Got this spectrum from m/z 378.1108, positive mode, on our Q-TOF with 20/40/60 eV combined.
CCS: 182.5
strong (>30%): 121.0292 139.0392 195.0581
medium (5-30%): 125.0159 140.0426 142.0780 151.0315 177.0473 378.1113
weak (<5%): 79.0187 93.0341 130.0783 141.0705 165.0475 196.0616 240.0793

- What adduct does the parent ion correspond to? [M+H]+
- Neutral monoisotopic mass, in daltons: 377.1030
- Formula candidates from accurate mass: C19H20ClNO5 (+1.4 ppm), C15H13F2N7O3 (-3.4 ppm), C12H22F3N3O3S2 (-5.2 ppm); 122 CHNOPSFCl formulas within 10 ppm
- Determine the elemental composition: C19H20ClNO5
- Precursor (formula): C19H21ClNO5+
- Major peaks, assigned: 195.0581 C11H12ClO+; 151.0315 C9H8Cl+; 139.0392 C7H7O3+; 125.0159 C7H6Cl+; 121.0292 C7H5O2+
- Which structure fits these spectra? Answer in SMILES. Cc1oc(CNC(=O)C2(c3ccccc3Cl)CCOCC2)cc1C(=O)O
